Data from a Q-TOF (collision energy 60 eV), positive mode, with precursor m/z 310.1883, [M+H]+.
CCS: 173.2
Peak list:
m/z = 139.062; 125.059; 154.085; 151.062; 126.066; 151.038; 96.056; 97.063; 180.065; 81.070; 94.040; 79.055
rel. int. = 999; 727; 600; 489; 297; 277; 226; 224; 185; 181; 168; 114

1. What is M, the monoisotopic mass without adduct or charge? 309.1801
2. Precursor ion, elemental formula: C14H24N5O3+
3. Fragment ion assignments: 151.062 C6H7N4O+, 139.062 C5H7N4O+, 125.059 C7H9O2+
4. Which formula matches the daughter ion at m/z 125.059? C7H9O2+
5. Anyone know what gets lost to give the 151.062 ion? C8H17NO2
6. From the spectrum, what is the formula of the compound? C14H23N5O3
7. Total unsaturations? 6
8. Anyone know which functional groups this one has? alcohol, methoxy, urea, pyrimidine
9. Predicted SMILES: COc1ncnc(N(C)C)c1NC(=O)NC1CCCCC1O
